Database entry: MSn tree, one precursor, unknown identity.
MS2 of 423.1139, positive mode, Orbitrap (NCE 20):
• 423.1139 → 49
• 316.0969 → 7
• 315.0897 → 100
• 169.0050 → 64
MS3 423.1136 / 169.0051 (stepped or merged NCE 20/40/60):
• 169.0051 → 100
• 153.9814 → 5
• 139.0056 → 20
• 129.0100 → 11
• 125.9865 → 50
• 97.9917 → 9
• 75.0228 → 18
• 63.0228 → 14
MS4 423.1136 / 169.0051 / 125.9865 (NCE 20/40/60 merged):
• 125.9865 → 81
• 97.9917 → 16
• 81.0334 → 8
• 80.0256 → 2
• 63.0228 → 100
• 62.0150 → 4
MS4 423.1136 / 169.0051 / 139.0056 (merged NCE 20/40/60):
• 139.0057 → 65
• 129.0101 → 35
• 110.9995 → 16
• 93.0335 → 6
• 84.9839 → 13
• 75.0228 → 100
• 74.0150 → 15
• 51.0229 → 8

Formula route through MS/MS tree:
C20H24ClN2O4S+, minus C12H18N2O2S gives C8H6ClO2+, minus C2H3O gives C6H3ClO+
{"adduct": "[M+H]+", "formula": "C20H23ClN2O4S", "smiles": "CCCS(=O)(=O)N1CCCc2cc(NC(=O)c3cc(Cl)ccc3OC)ccc21", "name": "5-chloro-2-methoxy-N-[1-(propane-1-sulfonyl)-1,2,3,4-tetrahydroquinolin-6-yl]benzamide"}
